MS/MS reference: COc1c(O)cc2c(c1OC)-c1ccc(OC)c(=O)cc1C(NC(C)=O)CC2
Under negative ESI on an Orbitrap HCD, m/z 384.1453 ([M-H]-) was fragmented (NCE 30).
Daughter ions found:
326.1022	4%
339.0732	4%
354.0969	100%
369.1203	77%
384.1438	22%
